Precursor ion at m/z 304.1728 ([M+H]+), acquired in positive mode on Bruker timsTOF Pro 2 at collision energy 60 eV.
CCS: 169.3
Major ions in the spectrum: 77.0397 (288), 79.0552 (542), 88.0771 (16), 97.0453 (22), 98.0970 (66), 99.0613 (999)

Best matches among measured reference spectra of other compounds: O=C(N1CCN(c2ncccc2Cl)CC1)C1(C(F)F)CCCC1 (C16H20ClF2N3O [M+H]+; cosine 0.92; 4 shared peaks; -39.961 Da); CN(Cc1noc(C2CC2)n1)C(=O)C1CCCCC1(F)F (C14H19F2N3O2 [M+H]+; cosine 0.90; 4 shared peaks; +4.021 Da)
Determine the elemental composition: C15H23F2NO3
Identify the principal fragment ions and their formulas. 99.0613 C6H8F+, 98.0970 C6H12N+
Propose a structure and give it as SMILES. COC(=O)C(C)N(C(=O)C1CCC(F)(F)CC1)C1CCC1
